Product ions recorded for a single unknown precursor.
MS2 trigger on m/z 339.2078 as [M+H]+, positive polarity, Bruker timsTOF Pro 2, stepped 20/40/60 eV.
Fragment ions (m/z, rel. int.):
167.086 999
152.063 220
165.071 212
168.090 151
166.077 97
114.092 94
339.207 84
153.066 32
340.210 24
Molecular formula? C21H26N2O2. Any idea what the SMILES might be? c1cccc(C(c2ccccc2)N(C)C(=O)CN2CC(O)CC2C)c1.
